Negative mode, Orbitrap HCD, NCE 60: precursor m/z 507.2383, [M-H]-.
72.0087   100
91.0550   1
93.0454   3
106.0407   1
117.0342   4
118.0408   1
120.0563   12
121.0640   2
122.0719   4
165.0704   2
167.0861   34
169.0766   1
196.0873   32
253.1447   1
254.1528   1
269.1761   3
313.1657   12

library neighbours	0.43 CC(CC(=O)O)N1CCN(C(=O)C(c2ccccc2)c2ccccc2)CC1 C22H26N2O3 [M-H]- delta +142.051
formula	C31H32N4O3
precursor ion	C31H31N4O3-
fragments	196.0873 C12H10N3-, 167.0861 C13H11-, 72.0087 C2H2NO2-
class	Benzene and substituted derivatives / Diphenylmethanes
smiles	Cc1cc(Cn2cnc3c2CC(C(=O)O)N(C(=O)C(c2ccccc2)c2ccccc2)C3)ccc1N(C)C
